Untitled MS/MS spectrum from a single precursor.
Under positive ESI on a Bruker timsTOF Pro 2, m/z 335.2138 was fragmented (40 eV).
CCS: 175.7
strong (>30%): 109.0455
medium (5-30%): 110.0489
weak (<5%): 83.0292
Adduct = [M+H]+
Formula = C19H27FN2O2
Groups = urea, benzene ring, aryl fluoride
Smiles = CC(NC(=O)N(Cc1ccccc1F)C1CCC1)C1CCOCC1
